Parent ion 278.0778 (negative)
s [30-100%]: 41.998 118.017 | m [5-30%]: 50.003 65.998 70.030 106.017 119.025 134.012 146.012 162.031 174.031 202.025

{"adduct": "[M-H]-", "formula": "C12H13N3O5", "fragments": "174.031 C8H4N3O2-; 146.012 C7H2N2O2-; 119.025 C6H3N2O-; 118.017 C6H2N2O-; 41.998 CNO-", "smiles": "c12cc(C(=O)NCC(C)(O)C(=O)O)cnc1onc2C", "instrument": "Orbitrap ID-X", "collision_energy": "NCE 60"}
